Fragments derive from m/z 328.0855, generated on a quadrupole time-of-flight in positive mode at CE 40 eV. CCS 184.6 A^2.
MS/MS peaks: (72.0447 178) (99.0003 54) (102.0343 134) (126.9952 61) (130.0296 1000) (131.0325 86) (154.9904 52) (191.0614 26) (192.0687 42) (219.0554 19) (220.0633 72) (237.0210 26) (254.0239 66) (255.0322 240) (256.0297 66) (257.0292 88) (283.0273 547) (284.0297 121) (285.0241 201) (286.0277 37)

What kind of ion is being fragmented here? [M+H]+. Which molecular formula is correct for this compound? C17H14ClN3O2. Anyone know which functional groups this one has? amide; nitrile; benzene ring; aryl chloride. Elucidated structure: CN(C)C(=O)c1cc(NC(=O)c2cccc(C#N)c2)ccc1Cl.
